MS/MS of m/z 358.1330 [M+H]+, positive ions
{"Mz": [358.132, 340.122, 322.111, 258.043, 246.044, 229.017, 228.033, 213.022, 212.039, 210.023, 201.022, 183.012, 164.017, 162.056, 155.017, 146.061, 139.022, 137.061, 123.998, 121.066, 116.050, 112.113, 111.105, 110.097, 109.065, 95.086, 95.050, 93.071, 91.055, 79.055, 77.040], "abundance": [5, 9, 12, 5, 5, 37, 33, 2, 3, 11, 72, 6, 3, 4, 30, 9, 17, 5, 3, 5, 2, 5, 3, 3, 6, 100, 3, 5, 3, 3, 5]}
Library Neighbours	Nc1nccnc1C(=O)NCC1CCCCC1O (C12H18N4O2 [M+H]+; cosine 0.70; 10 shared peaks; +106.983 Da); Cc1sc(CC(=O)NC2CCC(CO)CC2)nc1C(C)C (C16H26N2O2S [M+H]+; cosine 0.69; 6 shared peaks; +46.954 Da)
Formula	C16H23NO6S
Fragments	229.017 C9H9O5S+, 201.022 C8H9O4S+, 95.086 C7H11+
Groups	carboxylic acid, alcohol, methoxy, sulfonamide, benzene ring
Smiles	COc1ccc(S(=O)(=O)NCC2CCCCC2O)c(CC(=O)O)c1
Instrument	Bruker timsTOF Pro 2
Collision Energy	20/40/60 eV combined
Ccs	180.7
